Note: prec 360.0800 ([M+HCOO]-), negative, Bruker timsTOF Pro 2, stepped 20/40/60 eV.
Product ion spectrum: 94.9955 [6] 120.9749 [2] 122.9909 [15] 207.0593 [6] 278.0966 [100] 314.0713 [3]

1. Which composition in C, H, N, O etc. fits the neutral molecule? C13H18ClN3O2S
2. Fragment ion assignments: 278.0966 C13H16N3O2S-, 122.9909 C6H3OS-, 94.9955 C5H3S-
3. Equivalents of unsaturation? 6
4. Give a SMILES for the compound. c1(Cl)ccc(CC(=O)N2CCN(C(=O)NCC)CC2)s1
